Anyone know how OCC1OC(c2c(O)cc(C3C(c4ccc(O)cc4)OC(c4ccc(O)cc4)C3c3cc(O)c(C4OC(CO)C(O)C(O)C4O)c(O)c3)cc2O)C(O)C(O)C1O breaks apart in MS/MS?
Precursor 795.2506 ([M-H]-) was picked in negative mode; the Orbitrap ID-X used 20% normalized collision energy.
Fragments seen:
|M/Z|RA|
|---|---|
|188.985|23|
|232.974|77|
|555.165|100|
|675.208|23|
